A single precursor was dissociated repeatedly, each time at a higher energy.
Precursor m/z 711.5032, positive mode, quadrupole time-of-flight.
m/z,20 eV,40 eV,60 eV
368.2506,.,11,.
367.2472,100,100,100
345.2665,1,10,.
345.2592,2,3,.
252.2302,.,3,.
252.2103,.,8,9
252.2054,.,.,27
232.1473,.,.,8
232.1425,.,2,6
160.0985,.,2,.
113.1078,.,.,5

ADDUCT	[2M+Na]+
FRAGMENTS	367.2472 C20H32N4NaO+
FORMULA	C20H32N4O
SMILES	O=C(NC1CCCCCC1)NC1CCN(CCc2ccncc2)CC1
